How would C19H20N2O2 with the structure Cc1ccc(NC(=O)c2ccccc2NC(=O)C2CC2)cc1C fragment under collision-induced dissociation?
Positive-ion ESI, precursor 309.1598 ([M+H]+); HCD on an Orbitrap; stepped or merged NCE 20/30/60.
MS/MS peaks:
Mass | Height | label
188.0705 | 100 | C11H10NO2+
69.0333 | 27 | C4H5O+
146.0236 | 17 | C8H4NO2+
120.0443 | 9 | C7H6NO+
170.0601 | 6 | C11H8NO+
142.0651 | 5 | C10H8N+
160.0756 | 4 | C10H10NO+
115.0542 | 3 | 
132.0807 | 3 | C9H10N+
146.0599 | 3 | C9H8NO+
